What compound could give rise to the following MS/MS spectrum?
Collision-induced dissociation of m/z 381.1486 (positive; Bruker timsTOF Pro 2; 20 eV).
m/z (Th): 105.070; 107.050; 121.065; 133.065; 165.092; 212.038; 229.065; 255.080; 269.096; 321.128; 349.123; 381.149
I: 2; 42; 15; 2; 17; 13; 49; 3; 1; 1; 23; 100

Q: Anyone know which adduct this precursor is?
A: [M+H]+
Q: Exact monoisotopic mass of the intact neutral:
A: 380.1406
Q: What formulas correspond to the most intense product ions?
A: 349.123 C17H21N2O4S+; 165.092 C10H13O2+; 107.050 C7H7O+
Q: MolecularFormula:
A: C18H24N2O5S
Q: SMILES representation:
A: COCc1ccc(C2CCCN2CCOc2ccc(S(N)(=O)=O)cc2)o1
